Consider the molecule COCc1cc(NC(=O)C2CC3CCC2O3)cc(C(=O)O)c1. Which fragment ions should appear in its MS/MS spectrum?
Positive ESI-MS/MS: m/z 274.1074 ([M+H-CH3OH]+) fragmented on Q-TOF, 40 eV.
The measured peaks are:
* 79.054[100]
* 157.063[99]
* 103.055[65]
* 204.064[11]
